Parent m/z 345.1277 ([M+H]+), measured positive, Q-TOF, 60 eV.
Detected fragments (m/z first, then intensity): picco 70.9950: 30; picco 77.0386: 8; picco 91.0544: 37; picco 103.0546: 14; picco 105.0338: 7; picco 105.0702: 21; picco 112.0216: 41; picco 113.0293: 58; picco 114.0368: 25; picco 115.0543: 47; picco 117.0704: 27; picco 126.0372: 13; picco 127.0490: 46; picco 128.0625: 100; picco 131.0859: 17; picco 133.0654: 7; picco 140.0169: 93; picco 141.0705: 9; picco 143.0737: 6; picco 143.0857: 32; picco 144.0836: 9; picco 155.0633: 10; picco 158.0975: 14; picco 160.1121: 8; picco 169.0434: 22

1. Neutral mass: 344.1195
2. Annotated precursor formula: C18H21N2O3S+
3. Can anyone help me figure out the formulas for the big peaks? 140.0169 C6H6NOS+; 128.0625 C10H8+; 115.0543 C9H7+; 113.0293 C5H7NS+; 112.0216 C5H6NS+
4. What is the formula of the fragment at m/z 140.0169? C6H6NOS+
5. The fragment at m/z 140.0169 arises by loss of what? C12H15NO2
6. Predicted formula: C18H20N2O3S
7. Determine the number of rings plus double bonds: 10
8. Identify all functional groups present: carboxylic acid; amide; benzene ring; piperidine; thiazole
9. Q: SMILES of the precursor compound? Cc1nc(C)c(C(=O)N2CCC(C(=O)O)(c3ccccc3)CC2)s1
10. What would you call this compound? 1-(2,4-dimethyl-1,3-thiazole-5-carbonyl)-4-phenylpiperidine-4-carboxylic acid
